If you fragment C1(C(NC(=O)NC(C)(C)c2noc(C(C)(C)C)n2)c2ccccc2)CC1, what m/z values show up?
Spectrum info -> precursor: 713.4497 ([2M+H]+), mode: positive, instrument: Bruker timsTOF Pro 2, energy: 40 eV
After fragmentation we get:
129.072	30	C10H9+
131.082	141
131.086	860	C10H11+
148.113	31	C10H14N+
167.119	51	C9H15N2O+
184.146	999	C9H18N3O+
227.144	44
357.230	299	C20H29N4O2+
CCS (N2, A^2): 272.2
